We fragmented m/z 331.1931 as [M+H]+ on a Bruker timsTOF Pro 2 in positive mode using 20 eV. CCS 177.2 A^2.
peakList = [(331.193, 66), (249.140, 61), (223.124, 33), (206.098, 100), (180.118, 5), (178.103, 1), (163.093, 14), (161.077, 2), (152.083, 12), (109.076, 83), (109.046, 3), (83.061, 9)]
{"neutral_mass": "330.1856", "precursor_ion": "C18H24FN4O+", "fragments": "249.140 C14H18FN2O+; 223.124 C12H16FN2O+; 206.098 C12H13FNO+; 180.118 C11H15FN+; 163.093 C11H12F+; 152.083 C7H10N3O+; 109.076 C6H9N2+; 83.061 C4H7N2+", "diagnostic_ions": "109.046 = fluorobenzyl", "formula": "C18H23FN4O", "rdbe": "9", "groups": "urea, benzene ring, pyrrolidine, pyrazole, aryl fluoride", "smiles": "CC(NC(=O)N1CCC(Cc2ccc(F)cc2)C1)c1cnn(C)c1"}
